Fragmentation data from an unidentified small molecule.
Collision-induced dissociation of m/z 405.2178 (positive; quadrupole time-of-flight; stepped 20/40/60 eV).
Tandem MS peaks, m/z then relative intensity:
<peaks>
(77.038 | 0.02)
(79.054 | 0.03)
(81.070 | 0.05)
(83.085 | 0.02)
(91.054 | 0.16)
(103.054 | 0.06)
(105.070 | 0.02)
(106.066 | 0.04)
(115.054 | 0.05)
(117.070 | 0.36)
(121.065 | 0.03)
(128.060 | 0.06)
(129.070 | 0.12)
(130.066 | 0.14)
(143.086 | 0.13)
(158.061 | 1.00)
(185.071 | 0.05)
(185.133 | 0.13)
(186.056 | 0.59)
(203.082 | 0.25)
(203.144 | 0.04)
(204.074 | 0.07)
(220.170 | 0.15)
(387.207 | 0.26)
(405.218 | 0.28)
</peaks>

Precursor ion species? [M+H]+
Exact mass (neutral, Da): 404.2100
Formula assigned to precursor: C25H29N2O3+
Give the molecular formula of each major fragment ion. 186.056 C11H8NO2+, 158.061 C10H8NO+, 117.070 C9H9+
Formula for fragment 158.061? C10H8NO+
Interpret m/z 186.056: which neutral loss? C14H21NO
Diagnostic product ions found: 91.054 = benzyl/tropylium
Chemical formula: C25H28N2O3
Equivalents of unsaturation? 13
Groups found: amide, alcohol, benzene ring, pyridine
Chemical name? N-{[1-(hydroxymethyl)cyclohexyl](phenyl)methyl}-2-(2-oxo-1,2-dihydroquinolin-3-yl)acetamide
Putative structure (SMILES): C(O)C1(C(NC(=O)Cc2cc3ccccc3[nH]c2=O)c2ccccc2)CCCCC1
